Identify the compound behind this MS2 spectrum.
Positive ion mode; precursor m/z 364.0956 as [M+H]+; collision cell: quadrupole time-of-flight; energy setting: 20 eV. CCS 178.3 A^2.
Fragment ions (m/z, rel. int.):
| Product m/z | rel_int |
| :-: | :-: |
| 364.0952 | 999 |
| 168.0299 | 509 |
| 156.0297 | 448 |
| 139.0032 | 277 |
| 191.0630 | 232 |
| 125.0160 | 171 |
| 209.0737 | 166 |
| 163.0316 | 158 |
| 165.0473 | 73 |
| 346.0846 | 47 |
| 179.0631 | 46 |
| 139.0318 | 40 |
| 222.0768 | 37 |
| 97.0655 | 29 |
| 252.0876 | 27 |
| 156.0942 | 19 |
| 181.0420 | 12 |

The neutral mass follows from [M+H]+ as 364.0956 - 1.0073 = 363.0883 Da.
Candidate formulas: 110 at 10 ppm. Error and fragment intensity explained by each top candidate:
C14H19FNO7P 0.0 ppm, 96%
C15H19ClFNO6 -0.5 ppm, 98%
C18H18ClNO5 +2.7 ppm, 98%
C17H18NO6P +3.2 ppm, 96%
C16H20ClF2NO2S +3.3 ppm, 100%
Fragment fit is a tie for C18H18ClNO5 and C16H20ClF2NO2S. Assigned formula C18H18ClNO5 (+2.7 ppm, RDBE 10).
Explaining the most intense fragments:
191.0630 C12H12Cl+, loss of C6H7NO5
168.0299 C7H6NO4+, loss of C11H13ClO
156.0297 C6H6NO4+, loss of C12H13ClO
139.0032 C6H3O4+, loss of C12H16ClNO
125.0160 C7H6Cl+, loss of C11H13NO5; chlorobenzyl
Which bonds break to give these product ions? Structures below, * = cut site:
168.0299 *CNC(=O)c1ccc(C(=O)O)o1
156.0297 *NC(=O)c1ccc(C(=O)O)o1
139.0032 *C(=O)c1ccc(C(=O)O)o1
Result: 5-({[4-(2-chlorophenyl)oxan-4-yl]methyl}carbamoyl)furan-2-carboxylic acid | C18H18ClNO5 | O=C(O)c1ccc(C(=O)NCC2(c3ccccc3Cl)CCOCC2)o1
